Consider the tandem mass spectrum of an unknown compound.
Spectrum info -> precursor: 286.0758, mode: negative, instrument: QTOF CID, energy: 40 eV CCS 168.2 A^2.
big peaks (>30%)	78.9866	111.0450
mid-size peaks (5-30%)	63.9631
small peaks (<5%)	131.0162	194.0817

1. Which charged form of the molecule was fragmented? [M-H]-
2. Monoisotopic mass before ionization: 287.0827
3. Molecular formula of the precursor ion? C12H16NO5S-
4. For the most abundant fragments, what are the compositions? 111.0450 C6H7O2-, 78.9866 CH3O2S-, 63.9631 O2S-
5. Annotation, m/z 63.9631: O2S-
6. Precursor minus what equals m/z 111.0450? C6H9NO3S
7. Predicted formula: C12H17NO5S
8. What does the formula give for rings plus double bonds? 5
9. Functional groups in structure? amide, methoxy, furan
10. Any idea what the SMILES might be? COCc1ccc(C(=O)NC2(C)CCS(=O)(=O)C2)o1
11. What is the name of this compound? 5-(methoxymethyl)-N-(3-methyl-1,1-dioxo-1lambda6-thiolan-3-yl)furan-2-carboxamide
